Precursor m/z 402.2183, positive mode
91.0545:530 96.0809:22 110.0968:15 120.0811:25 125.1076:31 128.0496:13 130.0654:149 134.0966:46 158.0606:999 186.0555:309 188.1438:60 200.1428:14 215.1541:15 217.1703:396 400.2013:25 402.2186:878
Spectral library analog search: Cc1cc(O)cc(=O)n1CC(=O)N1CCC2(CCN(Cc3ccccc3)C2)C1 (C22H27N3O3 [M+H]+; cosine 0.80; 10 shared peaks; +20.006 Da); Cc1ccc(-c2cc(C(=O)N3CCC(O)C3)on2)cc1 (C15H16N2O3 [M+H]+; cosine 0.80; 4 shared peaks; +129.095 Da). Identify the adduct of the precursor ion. [M+H]+. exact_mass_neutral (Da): 401.2103. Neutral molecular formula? C25H27N3O2. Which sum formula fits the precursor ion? C25H28N3O2+. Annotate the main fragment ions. 217.1703 C14H21N2+, 186.0555 C11H8NO2+, 158.0606 C10H8NO+, 130.0654 C9H8N+, 91.0545 C7H7+. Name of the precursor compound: 3-(2-{7-benzyl-2,7-diazaspiro[4.4]nonan-2-yl}-2-oxoethyl)-1,2-dihydroquinolin-2-one. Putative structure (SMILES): O=C(Cc1cc2ccccc2[nH]c1=O)N1CCC2(CCN(Cc3ccccc3)C2)C1. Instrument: Bruker timsTOF Pro 2. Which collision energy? stepped 20/40/60 eV. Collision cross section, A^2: 194.3.
